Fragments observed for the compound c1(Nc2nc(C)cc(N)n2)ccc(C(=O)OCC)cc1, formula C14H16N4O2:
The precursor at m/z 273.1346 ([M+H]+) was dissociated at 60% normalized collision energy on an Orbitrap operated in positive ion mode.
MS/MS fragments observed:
mz 42.0338 intens 12 / mz 67.0289 intens 12 / mz 83.0602 intens 81 / mz 94.0649 intens 6 C6H8N+ / mz 97.0075 intens 5 C8H+ / mz 108.0555 intens 13 C5H6N3+ / mz 119.0603 intens 23 / mz 143.0603 intens 14 / mz 157.0760 intens 7 / mz 163.0502 intens 12 / mz 183.0793 intens 8 / mz 184.0870 intens 60 C11H10N3+ / mz 199.0978 intens 70 C11H11N4+ / mz 201.1135 intens 84 C11H13N4+ / mz 210.0663 intens 51 C12H8N3O+ / mz 227.0930 intens 10 C12H11N4O+ / mz 245.1034 intens 100 C12H13N4O2+
